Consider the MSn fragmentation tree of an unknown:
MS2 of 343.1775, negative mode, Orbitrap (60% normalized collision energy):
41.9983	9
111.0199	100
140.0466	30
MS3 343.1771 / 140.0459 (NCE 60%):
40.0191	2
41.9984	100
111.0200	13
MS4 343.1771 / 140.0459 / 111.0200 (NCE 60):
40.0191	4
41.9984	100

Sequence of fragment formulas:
C18H23N4O3-, minus C13H17NO gives C5H6N3O2-, minus CH3N gives C4H3N2O2-
{"adduct": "[M-H]-", "formula": "C18H24N4O3", "smiles": "CCc1ccc(C(NC(=O)N2CC3(C2)NC(=O)NC3=O)C(C)C)cc1"}
